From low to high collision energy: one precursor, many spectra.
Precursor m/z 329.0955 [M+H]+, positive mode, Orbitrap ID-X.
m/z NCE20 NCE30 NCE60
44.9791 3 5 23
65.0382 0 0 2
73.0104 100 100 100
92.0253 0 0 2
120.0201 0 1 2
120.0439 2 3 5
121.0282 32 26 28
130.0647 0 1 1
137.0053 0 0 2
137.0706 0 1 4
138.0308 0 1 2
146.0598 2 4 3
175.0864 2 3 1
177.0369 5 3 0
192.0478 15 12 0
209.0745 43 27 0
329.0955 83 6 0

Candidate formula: C17H16N2O3S. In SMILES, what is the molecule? c1(OC2CSC2)cccc(C=NNC(=O)c2ccccc2O)c1. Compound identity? 2-hydroxy-N'-[3-(3-thietanyloxy)benzylidene]benzohydrazide.
